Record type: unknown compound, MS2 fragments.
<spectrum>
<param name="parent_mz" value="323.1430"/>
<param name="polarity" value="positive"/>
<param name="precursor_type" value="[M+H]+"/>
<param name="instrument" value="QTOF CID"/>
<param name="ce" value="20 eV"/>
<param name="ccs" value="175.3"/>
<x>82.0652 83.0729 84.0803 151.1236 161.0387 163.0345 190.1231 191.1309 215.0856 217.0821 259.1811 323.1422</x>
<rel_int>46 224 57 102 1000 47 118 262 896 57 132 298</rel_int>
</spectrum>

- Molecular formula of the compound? C16H22N2O3S
- Propose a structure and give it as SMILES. COc1ccc(C2CCN(S(=O)(=O)CCCC#N)CC2)cc1
- Common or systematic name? 4-{[4-(4-methoxyphenyl)piperidin-1-yl]sulfonyl}butanenitrile
